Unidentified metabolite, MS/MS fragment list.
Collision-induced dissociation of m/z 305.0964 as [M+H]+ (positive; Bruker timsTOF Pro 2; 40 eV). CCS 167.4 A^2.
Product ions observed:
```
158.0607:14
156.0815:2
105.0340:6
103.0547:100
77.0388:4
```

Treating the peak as [M+H]+ leaves a neutral of 305.0964 - 1.0073 = 304.0891 Da.
60 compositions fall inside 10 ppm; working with C15H16N2O3S (+3.2 ppm; RDBE 9).
Explaining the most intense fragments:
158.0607 C10H8NO+, loss of C5H9NO2S
77.0388 C6H5+, loss of C9H12N2O3S; phenyl
Fragment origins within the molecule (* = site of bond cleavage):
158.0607 *Cc1ncc(-c2ccccc2)o1
77.0388 *c1ccccc1
The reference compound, C(C)S(=O)(=O)N(CC#C)Cc1ncc(-c2ccccc2)o1, has the formula C15H16N2O3S.
